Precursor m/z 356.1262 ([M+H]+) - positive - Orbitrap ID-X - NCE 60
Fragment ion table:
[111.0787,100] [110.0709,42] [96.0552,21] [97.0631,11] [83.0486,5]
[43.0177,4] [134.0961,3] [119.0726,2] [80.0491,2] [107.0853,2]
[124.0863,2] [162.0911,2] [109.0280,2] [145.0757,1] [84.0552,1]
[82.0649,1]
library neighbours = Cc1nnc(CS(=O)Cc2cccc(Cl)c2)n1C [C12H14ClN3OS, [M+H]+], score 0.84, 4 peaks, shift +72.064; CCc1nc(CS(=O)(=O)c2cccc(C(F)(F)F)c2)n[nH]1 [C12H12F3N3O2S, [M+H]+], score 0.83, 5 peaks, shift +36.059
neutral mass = 355.1202
candidate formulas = C18H18ClN5O (-3.0 ppm), C15H21N3O5S (-3.6 ppm), C14H27FNO2PS2 (-4.4 ppm); 44 CHNOPSFCl formulas within 5 ppm
formula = C15H21N3O5S
fragments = 111.0787 C5H9N3+; 110.0709 C5H8N3+; 83.0486 C5H7O+; 43.0177 C2H3O+
groups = ester, methoxy, sulfonamide, furan, pyrazole
smiles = CCCC(C)c1cc(NS(=O)(=O)c2cc(C(=O)OC)oc2C)n[nH]1
name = methyl 5-methyl-4-{[3-(pentan-2-yl)-1H-pyrazol-5-yl]sulfamoyl}furan-2-carboxylate
